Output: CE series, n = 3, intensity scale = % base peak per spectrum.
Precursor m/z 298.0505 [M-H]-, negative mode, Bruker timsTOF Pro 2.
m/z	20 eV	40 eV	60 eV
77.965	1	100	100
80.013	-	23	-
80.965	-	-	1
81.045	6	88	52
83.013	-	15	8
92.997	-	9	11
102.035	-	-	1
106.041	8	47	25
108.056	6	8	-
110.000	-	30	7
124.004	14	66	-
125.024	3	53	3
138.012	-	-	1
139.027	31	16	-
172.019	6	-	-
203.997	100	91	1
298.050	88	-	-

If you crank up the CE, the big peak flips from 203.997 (C6H6NO5S-) to 77.965 (NO2S-).
Label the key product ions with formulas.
203.997 C6H6NO5S-; 125.024 C6H5O3-; 92.997 C5HO2-; 83.013 C4H3O2-; 81.045 C4H5N2-; 77.965 NO2S-
Give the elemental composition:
C11H13N3O5S
In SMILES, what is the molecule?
COC(=O)c1ccc(S(=O)(=O)NCc2c[nH]nc2C)o1
